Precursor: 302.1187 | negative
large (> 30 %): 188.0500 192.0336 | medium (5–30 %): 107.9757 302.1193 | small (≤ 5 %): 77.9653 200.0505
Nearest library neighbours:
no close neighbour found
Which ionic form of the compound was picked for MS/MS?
[M-H]-
Monoisotopic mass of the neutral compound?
303.1253
Which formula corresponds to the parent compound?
C12H21N3O4S
Peak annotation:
200.0505 C7H10N3O2S-, 192.0336 C6H10NO4S-, 188.0500 C6H10N3O2S-
Can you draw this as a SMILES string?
CC(C)C(CNS(=O)(=O)c1c[nH]c(C(C)C)n1)C(=O)O
Which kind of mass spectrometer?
Bruker timsTOF Pro 2
Energy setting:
20 eV
Collision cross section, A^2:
165.3
